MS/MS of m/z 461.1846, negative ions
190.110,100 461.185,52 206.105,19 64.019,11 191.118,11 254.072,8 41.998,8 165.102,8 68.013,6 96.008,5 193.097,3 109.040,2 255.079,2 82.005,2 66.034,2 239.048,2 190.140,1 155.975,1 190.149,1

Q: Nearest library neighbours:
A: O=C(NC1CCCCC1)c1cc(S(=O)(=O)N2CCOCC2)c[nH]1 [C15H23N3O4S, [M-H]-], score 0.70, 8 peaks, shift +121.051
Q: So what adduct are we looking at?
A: [M-H]-
Q: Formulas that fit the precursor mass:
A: C12H28F2N10O5S (-3.1 ppm), C22H30N4O5S (-3.9 ppm), C17H36ClN2O8P (+4.5 ppm), C21H36FN2O2PS2 (-4.6 ppm), C28H28F2N2S (-4.9 ppm); 111 CHNOPSFCl formulas within 5 ppm
Q: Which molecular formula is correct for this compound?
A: C22H30N4O5S
Q: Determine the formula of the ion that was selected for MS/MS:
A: C22H29N4O5S-
Q: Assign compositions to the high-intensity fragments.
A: 64.019 C4H2N-, 41.998 CNO-
Q: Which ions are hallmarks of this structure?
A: 41.998 = cyanate
Q: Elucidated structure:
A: O=C(NCc1ccco1)C1CCCN(S(=O)(=O)c2c[nH]c(C(=O)N3CCCCCC3)c2)C1
Q: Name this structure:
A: 1-{[5-(AZEPANE-1-CARBONYL)-1H-PYRROL-3-YL]SULFONYL}-N-[(FURAN-2-YL)METHYL]PIPERIDINE-3-CARBOXAMIDE
Q: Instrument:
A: Orbitrap ID-X
Q: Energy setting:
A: NCE 20/60 merged
